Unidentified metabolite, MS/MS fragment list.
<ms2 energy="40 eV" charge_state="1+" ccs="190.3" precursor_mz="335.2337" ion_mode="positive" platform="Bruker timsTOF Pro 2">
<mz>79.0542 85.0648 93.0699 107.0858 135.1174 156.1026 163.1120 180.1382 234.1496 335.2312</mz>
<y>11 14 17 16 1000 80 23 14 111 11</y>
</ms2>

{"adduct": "[M+H]+", "neutral_mass": "334.2256", "precursor_ion": "C19H31N2O3+", "fragments": "234.1496 C14H20NO2+; 156.1026 C8H14NO2+; 135.1174 C10H15+", "formula": "C19H30N2O3", "groups": "amide", "smiles": "O=C(CCNC(=O)C12CC3CC(CC(C3)C1)C2)NCC1CCOC1", "name": "3-[(adamantan-1-yl)formamido]-N-[(oxolan-3-yl)methyl]propanamide"}
